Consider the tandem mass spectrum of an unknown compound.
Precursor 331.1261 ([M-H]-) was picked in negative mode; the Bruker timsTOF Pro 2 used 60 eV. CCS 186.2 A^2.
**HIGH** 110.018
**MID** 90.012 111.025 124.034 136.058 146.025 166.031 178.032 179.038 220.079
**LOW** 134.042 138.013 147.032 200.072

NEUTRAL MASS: 332.1336
PRECURSOR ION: C18H17F2N2O2-
FRAGMENTS: 220.079 C12H11FNO2-; 179.038 C9H6FNO2-; 178.032 C9H5FNO2-; 166.031 C8H5FNO2-; 146.025 C8H4NO2-
FORMULA: C18H18F2N2O2
GROUPS: amide, phenol, aniline nitrogen, benzene ring, piperidine, aryl fluoride
NAME: 3-fluoro-4-{4-[(4-fluorophenyl)amino]piperidine-1-carbonyl}phenol
SMILES: O=C(c1ccc(O)cc1F)N1CCC(Nc2ccc(F)cc2)CC1
